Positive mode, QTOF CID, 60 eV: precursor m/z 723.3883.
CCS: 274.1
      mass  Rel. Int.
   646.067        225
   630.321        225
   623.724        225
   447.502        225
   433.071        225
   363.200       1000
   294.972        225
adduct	[2M+H]+
neutral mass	361.1903
formula	C21H23N5O
